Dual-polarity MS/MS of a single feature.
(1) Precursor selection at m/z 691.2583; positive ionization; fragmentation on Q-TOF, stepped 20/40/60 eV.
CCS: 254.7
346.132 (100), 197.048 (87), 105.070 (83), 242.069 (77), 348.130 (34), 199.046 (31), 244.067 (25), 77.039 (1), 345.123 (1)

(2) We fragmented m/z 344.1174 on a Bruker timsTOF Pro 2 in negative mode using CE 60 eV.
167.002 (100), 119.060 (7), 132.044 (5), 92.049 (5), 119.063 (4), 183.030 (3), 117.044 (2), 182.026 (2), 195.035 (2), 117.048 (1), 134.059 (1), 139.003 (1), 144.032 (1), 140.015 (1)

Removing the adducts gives 345.1255 from 691.2583 as [2M+H]+; 345.1247 from 344.1174 as [M-H]-.
1. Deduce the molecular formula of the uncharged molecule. C18H20ClN3O2
2. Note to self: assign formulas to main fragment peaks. from the [M-H]- precursor, 167.002 C7H4ClN2O-; 132.044 C8H6NO-; 119.060 C7H7N2-; 92.049 C6H6N-
3. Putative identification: 2-[(2-chloro-4-acetamidophenyl)amino]-N-(1-phenylethyl)acetamide
4. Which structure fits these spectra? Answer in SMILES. CC(=O)Nc1ccc(NCC(=O)NC(C)c2ccccc2)c(Cl)c1
